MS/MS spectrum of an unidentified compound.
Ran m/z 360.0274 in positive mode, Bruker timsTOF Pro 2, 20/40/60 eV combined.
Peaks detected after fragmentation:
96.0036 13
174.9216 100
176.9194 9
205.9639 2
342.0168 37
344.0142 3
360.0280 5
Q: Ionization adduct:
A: [M+H]+
Q: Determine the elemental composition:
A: C14H18BrNO3S
Q: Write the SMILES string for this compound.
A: CN(Cc1csc(Br)c1)C(=O)C1CCCC(C(=O)O)C1
